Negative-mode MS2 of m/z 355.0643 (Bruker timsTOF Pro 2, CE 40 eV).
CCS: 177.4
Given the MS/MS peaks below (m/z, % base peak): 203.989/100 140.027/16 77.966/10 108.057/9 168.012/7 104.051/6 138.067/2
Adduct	[M-H]-
Fragments	203.989 C7H7ClNO2S-; 168.012 C7H6NO2S-; 108.057 C5H6N3-; 77.966 NO2S-
Formula	C14H17ClN4O3S
Smiles	Cc1ccc(S(=O)(=O)NCC2CCOC2c2ncn[nH]2)c(Cl)c1
